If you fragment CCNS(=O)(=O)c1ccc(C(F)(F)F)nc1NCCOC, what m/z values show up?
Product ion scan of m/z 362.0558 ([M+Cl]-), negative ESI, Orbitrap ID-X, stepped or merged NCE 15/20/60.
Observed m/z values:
326.079 100
186.028 15
64.970 19
